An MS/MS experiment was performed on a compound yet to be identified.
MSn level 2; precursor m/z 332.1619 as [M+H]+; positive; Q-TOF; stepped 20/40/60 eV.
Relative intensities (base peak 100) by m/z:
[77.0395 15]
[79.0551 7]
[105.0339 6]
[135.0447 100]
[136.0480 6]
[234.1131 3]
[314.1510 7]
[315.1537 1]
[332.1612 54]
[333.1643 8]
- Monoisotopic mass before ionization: 331.1532
- What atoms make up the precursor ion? C17H22N3O4+
- What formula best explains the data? C17H21N3O4
- Rings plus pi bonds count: 9
- Functional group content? alcohol, tertiary amine, benzene ring, piperidine
- Enter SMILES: OC1(Cc2nc(C)no2)CCCN(Cc2cccc3c2OCO3)C1
